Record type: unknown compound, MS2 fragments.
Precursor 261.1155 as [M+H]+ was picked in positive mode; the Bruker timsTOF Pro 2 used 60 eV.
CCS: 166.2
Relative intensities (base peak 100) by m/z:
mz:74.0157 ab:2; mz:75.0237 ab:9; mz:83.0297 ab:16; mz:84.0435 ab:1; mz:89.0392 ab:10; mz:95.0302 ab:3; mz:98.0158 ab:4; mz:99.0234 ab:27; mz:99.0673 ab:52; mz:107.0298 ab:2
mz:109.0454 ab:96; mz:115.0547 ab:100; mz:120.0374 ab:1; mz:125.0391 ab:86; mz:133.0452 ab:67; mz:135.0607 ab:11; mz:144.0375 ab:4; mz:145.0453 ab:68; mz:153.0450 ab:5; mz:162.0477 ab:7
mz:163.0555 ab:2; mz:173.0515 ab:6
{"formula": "C13H13FN4O", "smiles": "Cn1cnnc1NC(=O)C1CC1c1ccc(F)cc1"}
